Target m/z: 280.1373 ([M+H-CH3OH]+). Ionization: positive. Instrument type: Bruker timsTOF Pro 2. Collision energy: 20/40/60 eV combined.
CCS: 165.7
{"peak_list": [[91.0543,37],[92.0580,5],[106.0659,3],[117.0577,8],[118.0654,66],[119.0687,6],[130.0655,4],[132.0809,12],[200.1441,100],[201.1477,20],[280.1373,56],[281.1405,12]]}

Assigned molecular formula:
C16H25NO3S
Proposed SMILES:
COC(CNc1ccccc1CS(C)(=O)=O)C1CCCC1
